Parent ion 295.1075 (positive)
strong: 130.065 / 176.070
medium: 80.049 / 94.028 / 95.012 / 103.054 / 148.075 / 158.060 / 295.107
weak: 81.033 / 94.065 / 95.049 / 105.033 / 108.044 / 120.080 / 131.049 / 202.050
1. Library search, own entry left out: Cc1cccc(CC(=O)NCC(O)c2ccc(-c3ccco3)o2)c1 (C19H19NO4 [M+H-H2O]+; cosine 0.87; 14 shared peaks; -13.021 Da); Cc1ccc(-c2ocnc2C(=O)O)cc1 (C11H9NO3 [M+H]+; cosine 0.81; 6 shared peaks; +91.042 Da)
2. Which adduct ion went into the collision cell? [M+H-H2O]+
3. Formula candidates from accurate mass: C17H16N2O4 (-0.7 ppm), C12H17ClN6O2 (+2.0 ppm), C11H22Cl2N4O2 (-3.8 ppm), C11H25N2O2PS2 (+4.1 ppm), C8H15F3N8S (+4.9 ppm); 27 CHNOPSFCl formulas within 5 ppm
4. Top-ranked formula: C17H16N2O4
5. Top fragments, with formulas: 176.070 C10H10NO2+; 158.060 C10H8NO+; 148.075 C9H10NO+; 130.065 C9H8N+; 103.054 C8H7+
6. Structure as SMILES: O=C(NCC(O)c1ccc(-c2ccco2)o1)Nc1ccccc1
7. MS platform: Orbitrap ID-X
8. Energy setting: NCE 15/20/60 merged
